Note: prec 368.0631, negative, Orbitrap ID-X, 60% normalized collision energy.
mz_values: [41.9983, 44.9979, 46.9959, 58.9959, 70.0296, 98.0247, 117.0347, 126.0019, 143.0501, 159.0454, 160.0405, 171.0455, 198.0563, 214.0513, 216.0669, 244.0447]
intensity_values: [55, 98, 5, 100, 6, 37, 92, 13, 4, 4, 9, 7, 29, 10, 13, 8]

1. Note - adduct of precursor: [M+HCOO]-
2. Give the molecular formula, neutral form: C15H17NO3S2
3. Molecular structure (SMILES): O=C(NCC1(O)CSCCSC1)c1cc2ccccc2o1
